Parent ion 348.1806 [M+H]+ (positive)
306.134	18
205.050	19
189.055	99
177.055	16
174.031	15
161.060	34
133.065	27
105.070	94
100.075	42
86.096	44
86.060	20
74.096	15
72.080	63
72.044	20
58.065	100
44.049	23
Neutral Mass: 347.1733
Formula: C19H25NO5
Fragments: 189.055 C11H9O3+; 161.060 C10H9O2+; 133.065 C9H9O+; 105.070 C8H9+; 100.075 C5H10NO+; 86.096 C5H12N+; 72.080 C4H10N+; 58.065 C3H8N+
Smiles: CCN(CC)C(=O)COc1ccc2oc(C)c(C(=O)OC(C)C)c2c1
Instrument: Orbitrap ID-X
Collision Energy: NCE 60
